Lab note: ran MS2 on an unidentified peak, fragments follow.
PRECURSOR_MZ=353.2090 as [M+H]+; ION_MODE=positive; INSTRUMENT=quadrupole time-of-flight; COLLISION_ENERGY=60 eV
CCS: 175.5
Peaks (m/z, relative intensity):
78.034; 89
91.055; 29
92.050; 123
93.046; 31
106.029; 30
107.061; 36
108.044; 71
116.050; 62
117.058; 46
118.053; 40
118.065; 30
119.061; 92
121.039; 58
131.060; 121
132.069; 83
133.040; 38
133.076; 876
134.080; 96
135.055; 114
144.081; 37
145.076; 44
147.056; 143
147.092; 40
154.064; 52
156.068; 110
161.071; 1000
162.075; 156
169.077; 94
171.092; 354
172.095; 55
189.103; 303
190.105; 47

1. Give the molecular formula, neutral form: C19H24N6O
2. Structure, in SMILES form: O=C(c1cccnc1N1CCCCC1)N1CCN(c2cccnn2)CC1
3. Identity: 3-{4-[2-(piperidin-1-yl)pyridine-3-carbonyl]piperazin-1-yl}pyridazine
